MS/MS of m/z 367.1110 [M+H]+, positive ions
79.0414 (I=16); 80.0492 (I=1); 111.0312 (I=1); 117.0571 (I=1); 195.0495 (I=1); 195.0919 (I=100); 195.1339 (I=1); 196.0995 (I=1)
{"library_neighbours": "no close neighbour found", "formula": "C20H18N2O3S", "fragments": "195.0919 C13H11N2+; 79.0414 C5H5N+", "rdbe": "13", "smiles": "c1ccc(NS(=O)(=O)c2ccc(OC)cc2)c(C=Cc2ccncc2)c1", "instrument": "Orbitrap ID-X", "collision_energy": "60% (normalized)"}
